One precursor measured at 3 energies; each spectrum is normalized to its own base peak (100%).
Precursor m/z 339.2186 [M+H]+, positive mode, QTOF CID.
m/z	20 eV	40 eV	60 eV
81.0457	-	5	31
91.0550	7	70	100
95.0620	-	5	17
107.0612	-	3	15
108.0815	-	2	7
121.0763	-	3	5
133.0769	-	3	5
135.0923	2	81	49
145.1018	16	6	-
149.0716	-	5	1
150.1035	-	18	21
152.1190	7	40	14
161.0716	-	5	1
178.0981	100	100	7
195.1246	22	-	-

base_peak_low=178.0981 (C9H12N3O+); base_peak_high=91.0550 (C7H7+)
Which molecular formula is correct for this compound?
C20H26N4O
Which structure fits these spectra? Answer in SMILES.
c1cn[nH]c1C1CCN(C(=O)NC(c2ccccc2)C2CCC2)CC1
